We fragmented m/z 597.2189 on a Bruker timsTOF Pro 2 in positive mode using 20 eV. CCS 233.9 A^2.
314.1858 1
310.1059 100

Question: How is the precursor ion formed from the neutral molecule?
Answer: [2M+Na]+
Question: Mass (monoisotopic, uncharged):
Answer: 287.1158
Question: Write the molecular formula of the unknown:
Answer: C16H17NO4
